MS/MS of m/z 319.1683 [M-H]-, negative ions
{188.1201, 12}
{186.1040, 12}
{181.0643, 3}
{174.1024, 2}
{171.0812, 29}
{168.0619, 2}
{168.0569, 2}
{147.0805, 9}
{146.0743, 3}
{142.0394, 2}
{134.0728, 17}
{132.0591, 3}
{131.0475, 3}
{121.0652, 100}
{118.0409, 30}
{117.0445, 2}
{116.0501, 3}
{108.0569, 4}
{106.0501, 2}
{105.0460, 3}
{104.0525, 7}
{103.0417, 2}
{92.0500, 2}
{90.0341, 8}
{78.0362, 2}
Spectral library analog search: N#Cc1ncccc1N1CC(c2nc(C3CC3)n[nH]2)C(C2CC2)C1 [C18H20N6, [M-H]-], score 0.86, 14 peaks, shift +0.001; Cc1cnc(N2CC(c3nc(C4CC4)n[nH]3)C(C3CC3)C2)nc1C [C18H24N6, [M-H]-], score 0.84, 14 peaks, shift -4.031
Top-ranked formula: C18H20N6
In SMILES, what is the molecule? N#Cc1ccncc1N1CC(c2nc(C3CC3)n[nH]2)C(C2CC2)C1
Which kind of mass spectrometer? Bruker timsTOF Pro 2
Energy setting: 60 eV
CCS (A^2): 184.7
